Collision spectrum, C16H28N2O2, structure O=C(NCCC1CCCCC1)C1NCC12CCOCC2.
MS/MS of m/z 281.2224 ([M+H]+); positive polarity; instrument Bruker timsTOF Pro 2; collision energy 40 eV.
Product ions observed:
| Product m/z | abundance | annotation |
| --- | --- | --- |
| 109.1015 | 100 | C8H13+ |
| 126.0914 | 96 | C7H12NO+ |
| 69.0698 | 92 | C5H9+ |
| 252.1958 | 82 | C15H26NO2+ |
| 81.0699 | 55 | C6H9+ |
| 67.0541 | 49 | C5H7+ |
| 82.0651 | 49 | C5H8N+ |
| 75.0551 | 46 |  |
| 97.0650 | 40 | C6H9O+ |
| 155.1543 | 38 | C9H19N2+ |
| 110.0985 | 35 | C7H12N+ |
| 108.0809 | 34 | C7H10N+ |
